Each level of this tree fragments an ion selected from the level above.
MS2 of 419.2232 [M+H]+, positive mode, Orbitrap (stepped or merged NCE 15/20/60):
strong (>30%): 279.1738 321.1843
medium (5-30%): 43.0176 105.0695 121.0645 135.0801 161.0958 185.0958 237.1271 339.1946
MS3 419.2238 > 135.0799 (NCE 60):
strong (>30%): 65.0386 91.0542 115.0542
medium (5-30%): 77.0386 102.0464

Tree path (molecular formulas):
C24H32FO5+ -(C15H21FO4)-> C9H11O+
1. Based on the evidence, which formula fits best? C24H31FO5
2. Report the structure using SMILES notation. C1(C)CC2C3CCC(OC(C)=O)(C(C)=O)C3(C)CC(O)C2(F)C2(C)C=CC(=O)C=C12
3. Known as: Fluorometholone acetate
